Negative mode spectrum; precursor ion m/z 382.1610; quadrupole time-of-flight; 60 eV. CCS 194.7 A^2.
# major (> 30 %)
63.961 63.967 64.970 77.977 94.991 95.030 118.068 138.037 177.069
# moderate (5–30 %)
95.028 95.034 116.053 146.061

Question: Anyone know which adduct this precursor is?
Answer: [M-H]-
Question: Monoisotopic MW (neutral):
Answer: 383.1679
Question: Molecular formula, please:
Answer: C18H26FN3O3S
Question: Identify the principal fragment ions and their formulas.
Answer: 95.030 C6H4F-, 94.991 H3N2O2S-, 77.977 CH2O2S-, 64.970 HO2S-, 63.961 O2S-
Question: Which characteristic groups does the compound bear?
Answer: amide; sulfonamide; benzene ring; piperidine; aryl fluoride
Question: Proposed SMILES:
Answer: CC1CCCCN1S(=O)(=O)NC1CCN(C(=O)c2ccccc2F)CC1
Question: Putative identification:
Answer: N-[1-(2-fluorobenzoyl)piperidin-4-yl]-2-methylpiperidine-1-sulfonamide
